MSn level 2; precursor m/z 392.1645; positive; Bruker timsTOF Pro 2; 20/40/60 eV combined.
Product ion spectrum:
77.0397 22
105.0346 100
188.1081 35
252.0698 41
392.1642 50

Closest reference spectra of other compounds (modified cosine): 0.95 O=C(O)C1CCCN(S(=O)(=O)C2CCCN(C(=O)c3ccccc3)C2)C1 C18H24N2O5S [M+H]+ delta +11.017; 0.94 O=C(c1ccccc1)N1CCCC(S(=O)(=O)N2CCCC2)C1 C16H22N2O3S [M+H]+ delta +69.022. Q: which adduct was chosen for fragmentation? [M+H]+. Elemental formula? C19H25N3O4S. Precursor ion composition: C19H26N3O4S+. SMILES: CC(C)c1cc(CNS(=O)(=O)C2CCCN(C(=O)c3ccccc3)C2)on1.
